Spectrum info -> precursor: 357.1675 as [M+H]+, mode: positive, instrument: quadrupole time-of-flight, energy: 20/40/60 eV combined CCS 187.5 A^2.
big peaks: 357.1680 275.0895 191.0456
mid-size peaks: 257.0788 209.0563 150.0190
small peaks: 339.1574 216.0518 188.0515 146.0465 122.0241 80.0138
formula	C17H20N6O3
smiles	c12c(C(=O)Nc3ncn(C4CCCCC4)n3)c(C)oc1ncn(C)c2=O
